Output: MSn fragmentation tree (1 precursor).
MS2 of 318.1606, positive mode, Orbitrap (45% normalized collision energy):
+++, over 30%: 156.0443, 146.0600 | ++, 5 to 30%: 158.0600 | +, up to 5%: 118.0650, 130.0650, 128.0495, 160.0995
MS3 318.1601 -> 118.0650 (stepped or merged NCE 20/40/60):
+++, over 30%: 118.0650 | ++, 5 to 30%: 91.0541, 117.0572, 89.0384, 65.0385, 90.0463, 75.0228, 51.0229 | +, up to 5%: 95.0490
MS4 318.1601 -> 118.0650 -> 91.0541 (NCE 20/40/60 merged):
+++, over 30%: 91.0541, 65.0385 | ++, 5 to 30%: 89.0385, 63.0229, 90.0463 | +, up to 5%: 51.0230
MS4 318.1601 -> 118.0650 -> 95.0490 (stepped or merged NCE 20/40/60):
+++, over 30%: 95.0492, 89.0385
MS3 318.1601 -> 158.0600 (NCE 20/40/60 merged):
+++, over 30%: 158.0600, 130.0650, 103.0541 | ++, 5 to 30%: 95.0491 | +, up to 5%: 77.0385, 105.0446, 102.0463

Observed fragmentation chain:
C20H20N3O+ -(C12H12N2O)-> C8H8N+ -(CHN)-> C7H7+
C20H20N3O+ -(C10H12N2)-> C10H8NO+
1. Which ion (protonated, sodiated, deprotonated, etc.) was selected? [M+H]+
2. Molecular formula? C20H19N3O
3. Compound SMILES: O=C(c1cncc2ccccc12)N1CCN(c2ccccc2)CC1
